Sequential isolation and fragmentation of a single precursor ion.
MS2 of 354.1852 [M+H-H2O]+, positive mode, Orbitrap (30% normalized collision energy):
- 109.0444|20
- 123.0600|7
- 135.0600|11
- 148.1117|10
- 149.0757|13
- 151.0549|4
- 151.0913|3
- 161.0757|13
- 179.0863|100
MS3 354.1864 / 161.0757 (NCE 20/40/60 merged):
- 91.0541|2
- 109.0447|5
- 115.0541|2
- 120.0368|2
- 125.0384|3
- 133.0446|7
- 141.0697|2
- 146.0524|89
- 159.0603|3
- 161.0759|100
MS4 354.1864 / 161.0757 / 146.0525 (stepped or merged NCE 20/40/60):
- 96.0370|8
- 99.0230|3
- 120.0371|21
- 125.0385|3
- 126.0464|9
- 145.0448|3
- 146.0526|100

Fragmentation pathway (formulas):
C22H25FNO2+, minus C11H15NO2 gives C11H10F+, minus CH3 gives C10H7F+
{"formula": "C22H26FNO3", "smiles": "Cc1cc(C)cc(C(O)CNC(=O)C2(c3ccc(F)cc3)CCOCC2)c1"}
